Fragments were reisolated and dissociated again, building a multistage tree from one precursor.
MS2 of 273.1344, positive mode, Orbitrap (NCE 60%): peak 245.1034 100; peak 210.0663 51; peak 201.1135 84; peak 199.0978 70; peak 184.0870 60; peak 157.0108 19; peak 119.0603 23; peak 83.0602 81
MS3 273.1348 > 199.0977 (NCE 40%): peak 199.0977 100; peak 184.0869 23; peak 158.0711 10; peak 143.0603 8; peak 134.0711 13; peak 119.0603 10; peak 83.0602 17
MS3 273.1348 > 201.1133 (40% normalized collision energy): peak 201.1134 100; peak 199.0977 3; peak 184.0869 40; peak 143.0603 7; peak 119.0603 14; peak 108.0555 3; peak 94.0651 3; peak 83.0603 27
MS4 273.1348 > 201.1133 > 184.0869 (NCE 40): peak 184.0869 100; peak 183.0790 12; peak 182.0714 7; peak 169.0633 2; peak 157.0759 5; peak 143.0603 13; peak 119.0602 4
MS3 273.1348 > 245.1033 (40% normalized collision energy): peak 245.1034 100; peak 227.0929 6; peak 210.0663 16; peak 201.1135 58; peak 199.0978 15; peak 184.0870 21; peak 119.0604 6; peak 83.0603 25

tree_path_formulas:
C14H17N4O2+ -(C3H6O2)-> C11H11N4+
C14H17N4O2+ -(C3H4O2)-> C11H13N4+ -(H3N)-> C11H10N3+
C14H17N4O2+ -(C2H4)-> C12H13N4O2+
adduct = [M+H]+
formula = C14H16N4O2
smiles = c1(Nc2ccc(C(=O)OCC)cc2)nc(C)cc(N)n1
